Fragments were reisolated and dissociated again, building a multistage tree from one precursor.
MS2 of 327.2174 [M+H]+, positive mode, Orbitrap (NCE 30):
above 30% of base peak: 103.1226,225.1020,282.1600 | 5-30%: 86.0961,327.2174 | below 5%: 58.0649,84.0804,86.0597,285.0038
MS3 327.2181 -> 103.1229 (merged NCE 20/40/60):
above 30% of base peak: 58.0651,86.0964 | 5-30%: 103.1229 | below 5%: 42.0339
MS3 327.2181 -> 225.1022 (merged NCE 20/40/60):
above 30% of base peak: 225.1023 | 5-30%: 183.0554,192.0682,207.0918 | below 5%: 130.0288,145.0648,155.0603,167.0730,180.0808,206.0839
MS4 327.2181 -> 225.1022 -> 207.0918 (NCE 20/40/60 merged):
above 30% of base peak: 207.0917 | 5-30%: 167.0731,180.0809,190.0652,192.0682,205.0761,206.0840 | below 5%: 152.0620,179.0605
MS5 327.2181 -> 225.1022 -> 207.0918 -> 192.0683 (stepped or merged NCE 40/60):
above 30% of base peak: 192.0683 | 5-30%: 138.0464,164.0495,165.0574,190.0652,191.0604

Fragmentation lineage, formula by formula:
C19H27N4O+ -(C14H12N2O)-> C5H15N2+
C19H27N4O+ -(C5H14N2)-> C14H13N2O+ -(H2O)-> C14H11N2+ -(CH3)-> C13H8N2+
Formula	C19H26N4O
Smiles	CN(C)CCCNC(=O)c1ccccc1-c1n[nH]c2c1CCCC2
